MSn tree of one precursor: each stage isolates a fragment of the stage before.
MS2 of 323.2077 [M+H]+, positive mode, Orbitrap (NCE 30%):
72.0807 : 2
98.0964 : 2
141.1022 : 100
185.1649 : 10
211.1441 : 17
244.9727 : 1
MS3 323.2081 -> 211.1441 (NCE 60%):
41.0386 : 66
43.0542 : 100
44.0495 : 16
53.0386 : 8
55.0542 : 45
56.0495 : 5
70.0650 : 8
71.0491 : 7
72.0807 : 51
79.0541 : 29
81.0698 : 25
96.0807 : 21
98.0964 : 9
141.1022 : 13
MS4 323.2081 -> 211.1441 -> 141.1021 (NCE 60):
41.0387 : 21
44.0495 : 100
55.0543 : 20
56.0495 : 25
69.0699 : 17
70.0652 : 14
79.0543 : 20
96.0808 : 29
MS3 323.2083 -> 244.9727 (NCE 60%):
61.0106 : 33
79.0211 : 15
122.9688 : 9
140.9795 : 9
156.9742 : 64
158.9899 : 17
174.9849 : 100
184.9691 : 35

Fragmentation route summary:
C16H27N4O3+ -(C5H8N2O)-> C11H19N2O2+ -(C4H6O)-> C7H13N2O+
{"formula": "C16H26N4O3", "smiles": "Cc1noc(C)c1NC(=O)N1CCCC(CNC(=O)C(C)C)C1"}
